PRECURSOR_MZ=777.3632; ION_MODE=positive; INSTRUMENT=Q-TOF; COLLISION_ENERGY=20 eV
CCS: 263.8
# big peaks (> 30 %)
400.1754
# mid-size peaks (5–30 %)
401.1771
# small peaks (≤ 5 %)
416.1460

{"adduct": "[2M+Na]+", "neutral_mass": "377.1852", "formula": "C21H23N5O2", "fragments": "400.1754 C21H23N5NaO2+"}
